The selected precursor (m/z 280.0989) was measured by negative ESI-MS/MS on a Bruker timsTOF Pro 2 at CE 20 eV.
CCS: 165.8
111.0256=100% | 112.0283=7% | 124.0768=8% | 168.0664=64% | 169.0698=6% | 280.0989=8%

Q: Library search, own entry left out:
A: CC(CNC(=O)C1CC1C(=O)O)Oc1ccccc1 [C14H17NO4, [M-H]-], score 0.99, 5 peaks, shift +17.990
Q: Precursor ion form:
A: [M-H]-
Q: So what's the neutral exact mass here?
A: 281.1063
Q: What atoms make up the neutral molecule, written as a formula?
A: C14H16FNO4
Q: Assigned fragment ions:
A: 168.0664 C8H10NO3-; 124.0768 C7H10NO-; 111.0256 C6H4FO-
Q: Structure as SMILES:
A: CC(CNC(=O)C1CC1C(=O)O)Oc1ccccc1F
